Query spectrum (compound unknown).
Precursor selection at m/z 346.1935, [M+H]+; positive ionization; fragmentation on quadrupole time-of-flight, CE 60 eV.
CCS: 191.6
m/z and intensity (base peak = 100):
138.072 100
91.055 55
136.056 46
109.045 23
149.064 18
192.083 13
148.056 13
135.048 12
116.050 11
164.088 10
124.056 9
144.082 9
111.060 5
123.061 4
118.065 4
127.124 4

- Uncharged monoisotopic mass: 345.1853
- Give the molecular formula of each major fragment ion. 192.083 C11H11FNO+, 149.064 C9H8FN+, 148.056 C9H7FN+, 138.072 C8H9FN+, 136.056 C8H7FN+, 135.048 C8H6FN+, 109.045 C7H6F+, 91.055 C7H7+
- Can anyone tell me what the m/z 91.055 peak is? C7H7+
- What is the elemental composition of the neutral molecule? C19H24FN3O2
- Proposed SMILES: Cc1ccc(N2CC(c3nc(CCC(C)(C)C)no3)CC2=O)c(F)c1
